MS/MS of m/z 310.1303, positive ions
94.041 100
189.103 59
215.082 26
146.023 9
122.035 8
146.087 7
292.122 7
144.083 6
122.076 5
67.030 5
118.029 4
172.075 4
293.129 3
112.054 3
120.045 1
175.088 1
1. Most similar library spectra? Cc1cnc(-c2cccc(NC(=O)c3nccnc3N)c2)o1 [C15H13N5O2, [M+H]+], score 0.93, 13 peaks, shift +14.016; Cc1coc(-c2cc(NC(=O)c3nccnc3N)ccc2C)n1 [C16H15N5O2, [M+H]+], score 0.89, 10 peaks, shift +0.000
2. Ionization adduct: [M+H]+
3. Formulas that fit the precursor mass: C16H15N5O2 (+1.5 ppm), C10H17F2N5O4 (-5.9 ppm), C13H21F2NO3S (+6.5 ppm); 32 CHNOPSFCl formulas within 10 ppm
4. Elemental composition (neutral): C16H15N5O2
5. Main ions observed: 292.122 C16H14N5O+, 122.035 C5H4N3O+, 94.041 C4H4N3+
6. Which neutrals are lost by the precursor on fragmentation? H2O (water) to 292.122
7. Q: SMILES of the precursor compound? Cc1nc(-c2cccc(NC(=O)c3nccnc3N)c2)oc1C
8. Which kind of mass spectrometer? Bruker timsTOF Pro 2
9. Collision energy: 40 eV
10. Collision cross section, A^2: 178.5
